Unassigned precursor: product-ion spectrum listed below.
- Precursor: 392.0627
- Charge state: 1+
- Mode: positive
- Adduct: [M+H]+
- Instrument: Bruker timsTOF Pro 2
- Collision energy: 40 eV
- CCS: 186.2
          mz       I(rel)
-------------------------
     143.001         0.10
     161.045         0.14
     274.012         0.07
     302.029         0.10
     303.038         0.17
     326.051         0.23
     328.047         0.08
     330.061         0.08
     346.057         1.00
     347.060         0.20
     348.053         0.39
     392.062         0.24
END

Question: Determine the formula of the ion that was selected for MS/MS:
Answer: C15H14ClF3N3O4+
Question: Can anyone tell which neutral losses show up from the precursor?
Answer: CH2O2 (formic acid (or H2O + CO)) to 346.057
Question: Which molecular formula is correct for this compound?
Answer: C15H13ClF3N3O4
Question: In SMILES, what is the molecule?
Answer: CC(O)(CNc1cnn(-c2cccc(C(F)(F)F)c2)c(=O)c1Cl)C(=O)O
